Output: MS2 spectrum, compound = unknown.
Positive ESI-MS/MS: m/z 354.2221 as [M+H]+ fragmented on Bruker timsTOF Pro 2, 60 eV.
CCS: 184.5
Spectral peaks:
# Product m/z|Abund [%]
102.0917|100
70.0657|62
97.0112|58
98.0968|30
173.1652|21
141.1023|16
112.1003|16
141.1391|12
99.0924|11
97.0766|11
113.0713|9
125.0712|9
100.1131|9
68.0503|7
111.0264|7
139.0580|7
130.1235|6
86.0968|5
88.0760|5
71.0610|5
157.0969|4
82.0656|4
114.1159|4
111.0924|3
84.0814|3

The [M+H]+ assignment implies a neutral mass of 354.2221 - 1.0073 = 353.2148 Da.
Considering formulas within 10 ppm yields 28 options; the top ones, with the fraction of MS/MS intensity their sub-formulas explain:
C18H31N3O2S +3.2 ppm, 100%
C15H29F2N3O4 +6.3 ppm, 98%
C11H28FN9OS +7.6 ppm, 100%
Coverage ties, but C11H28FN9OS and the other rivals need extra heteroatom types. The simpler C18H31N3O2S is right (+3.2 ppm; RDBE 5).
Candidate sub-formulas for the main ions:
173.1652 C9H21N2O+, loss of C9H11NOS
141.1391 C8H17N2+, loss of C10H15NO2S
141.1023 C7H13N2O+, loss of C11H19NOS
112.1003 C6H12N2+, loss of C12H20NO2S
102.0917 C5H12NO+, loss of C13H20N2OS
98.0968 C6H12N+, loss of C12H20N2O2S
70.0657 C4H8N+, loss of C14H24N2O2S
Structure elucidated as CCC1CN(C(=O)NCC(C)(C)c2cccs2)CCN1CCOC; its formula is C18H31N3O2S.
